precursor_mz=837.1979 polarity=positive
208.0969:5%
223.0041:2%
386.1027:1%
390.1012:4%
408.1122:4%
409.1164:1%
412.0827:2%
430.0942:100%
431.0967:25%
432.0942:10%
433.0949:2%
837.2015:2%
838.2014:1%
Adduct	[2M+Na]+
Neutral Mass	407.1039
Formula	C19H21NO7S
Fragments	430.0942 C19H21NNaO7S+; 208.0969 C11H14NO3+
Smiles	CCOc1cc(NC(=O)c2ccccc2S(C)(=O)=O)c(C(=O)O)cc1OCC
Instrument	Bruker timsTOF Pro 2
Collision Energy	stepped 20/40/60 eV
Ccs	275.7
